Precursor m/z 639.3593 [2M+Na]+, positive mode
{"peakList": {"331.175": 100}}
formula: C15H24N4O3
fragments: 331.175 C15H24N4NaO3+
instrument: Bruker timsTOF Pro 2
collision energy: 40 eV
ccs: 258.4
